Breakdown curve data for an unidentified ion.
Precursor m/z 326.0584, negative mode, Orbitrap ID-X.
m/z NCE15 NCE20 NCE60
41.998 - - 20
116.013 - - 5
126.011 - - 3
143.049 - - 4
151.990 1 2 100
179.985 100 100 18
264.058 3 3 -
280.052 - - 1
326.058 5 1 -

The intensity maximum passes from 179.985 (C8H3ClNO2-) at low energy to 151.990 (C7H3ClNO-) at high energy.
ADDUCT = [M-H]-
FORMULA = C18H14ClNO3
SMILES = c1cc2c(cc1Cl)C(O)(C1CCc3ccccc3C1=O)C(=O)N2
NAME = 5-chloro-3-hydroxy-3-(1-oxo-1,2,3,4-tetrahydro-2-naphthalenyl)-1,3-dihydro-2H-indol-2-one
